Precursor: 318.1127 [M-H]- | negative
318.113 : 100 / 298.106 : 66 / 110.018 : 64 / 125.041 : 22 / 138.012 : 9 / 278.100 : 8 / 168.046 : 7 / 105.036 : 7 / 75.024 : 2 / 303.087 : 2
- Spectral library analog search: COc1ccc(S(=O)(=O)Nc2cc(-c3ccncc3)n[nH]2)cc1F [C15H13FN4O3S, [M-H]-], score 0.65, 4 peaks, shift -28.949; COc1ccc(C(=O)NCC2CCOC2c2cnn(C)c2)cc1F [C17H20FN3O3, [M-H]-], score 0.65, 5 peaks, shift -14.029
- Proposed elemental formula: C15H17F4NO2
- What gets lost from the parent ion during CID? FH (hydrogen fluoride) to 298.106
- Present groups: amide; methoxy; benzene ring; trifluoromethyl; aryl fluoride
- Structure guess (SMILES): COc1ccc(C(=O)NC2CCCC(C(F)(F)F)C2)cc1F
- MS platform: Bruker timsTOF Pro 2
- Which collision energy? stepped 20/40/60 eV
- CCS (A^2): 172.6
